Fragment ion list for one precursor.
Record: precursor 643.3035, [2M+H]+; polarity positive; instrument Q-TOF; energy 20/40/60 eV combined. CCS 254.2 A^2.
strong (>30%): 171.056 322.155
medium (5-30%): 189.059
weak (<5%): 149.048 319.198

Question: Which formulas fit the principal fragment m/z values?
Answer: 322.155 C19H20N3O2+; 171.056 C10H7N2O+
Question: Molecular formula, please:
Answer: C19H19N3O2
Question: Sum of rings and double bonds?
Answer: 12
Question: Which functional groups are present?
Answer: amide, methoxy, benzene ring, pyrazole
Question: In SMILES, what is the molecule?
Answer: c1cn(-c2ccccc2)nc1C(=O)Nc1cc(C)c(OC)cc1C
